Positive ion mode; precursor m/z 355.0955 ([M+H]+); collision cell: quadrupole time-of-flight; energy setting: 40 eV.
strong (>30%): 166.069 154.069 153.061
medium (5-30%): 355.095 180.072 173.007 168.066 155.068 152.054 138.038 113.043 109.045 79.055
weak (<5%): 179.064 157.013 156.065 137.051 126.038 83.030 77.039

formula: C16H19FN2O2S2
smiles: Cc1ccc(S(=O)(=O)NCCc2nc3c(s2)CCCC3)cc1F
name: 3-fluoro-4-methyl-N-[2-(4,5,6,7-tetrahydro-1,3-benzothiazol-2-yl)ethyl]benzene-1-sulfonamide
